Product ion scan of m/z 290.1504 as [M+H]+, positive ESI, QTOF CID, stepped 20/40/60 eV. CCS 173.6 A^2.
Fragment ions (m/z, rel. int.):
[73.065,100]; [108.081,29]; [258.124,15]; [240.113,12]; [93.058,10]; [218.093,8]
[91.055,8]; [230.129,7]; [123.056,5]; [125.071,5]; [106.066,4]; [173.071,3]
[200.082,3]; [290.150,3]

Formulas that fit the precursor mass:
C15H19N3O3 (+1.7 ppm), C13H24NO4P (-4.1 ppm), C13H16FN7 (-6.9 ppm), C8H16FN9O2 (+7.0 ppm), C12H23N3O3S (-10.0 ppm); 19 CHNOPSFCl formulas within 10 ppm
Formula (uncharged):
C15H19N3O3
State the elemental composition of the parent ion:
C15H20N3O3+
Losses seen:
CH4O (methanol) to 258.124
Structural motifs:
amide, methoxy, benzene ring
Report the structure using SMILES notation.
COC(C)(C)c1nc(CC(=O)Nc2ccc(C)cc2)no1
Name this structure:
2-[5-(2-methoxypropan-2-yl)-1,2,4-oxadiazol-3-yl]-N-(4-methylphenyl)acetamide
